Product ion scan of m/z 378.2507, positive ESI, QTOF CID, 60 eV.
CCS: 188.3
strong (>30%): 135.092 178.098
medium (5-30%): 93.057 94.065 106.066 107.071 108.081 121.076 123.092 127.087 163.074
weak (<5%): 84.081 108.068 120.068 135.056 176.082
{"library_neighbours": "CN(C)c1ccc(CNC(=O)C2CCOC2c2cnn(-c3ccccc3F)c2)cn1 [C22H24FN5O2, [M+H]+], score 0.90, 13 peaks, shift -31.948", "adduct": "[M+H]+", "candidate_formulas": "C19H31N5O3 (+1.9 ppm), C17H33F2N5S (+2.5 ppm), C17H30F3N5O (+8.4 ppm), C19H36FNO3S (+9.1 ppm); 20 CHNOPSFCl formulas within 10 ppm", "formula": "C19H31N5O3", "fragments": "178.098 C9H12N3O+, 135.092 C8H11N2+, 127.087 C6H11N2O+, 123.092 C7H11N2+, 121.076 C7H9N2+, 106.066 C7H8N+, 94.065 C6H8N+, 93.057 C6H7N+", "groups": "urea; carbamate; pyridine; piperidine", "smiles": "CN(C)c1ccc(CNC(=O)N2CCCC(NC(=O)OC(C)(C)C)C2)cn1"}
